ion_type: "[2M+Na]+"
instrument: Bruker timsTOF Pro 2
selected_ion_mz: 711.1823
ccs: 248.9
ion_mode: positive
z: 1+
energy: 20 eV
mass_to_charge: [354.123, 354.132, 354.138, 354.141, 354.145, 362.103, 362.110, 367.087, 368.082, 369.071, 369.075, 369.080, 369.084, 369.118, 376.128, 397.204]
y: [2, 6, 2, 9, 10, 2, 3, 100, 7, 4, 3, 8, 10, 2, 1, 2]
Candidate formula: C15H21ClN2O3S
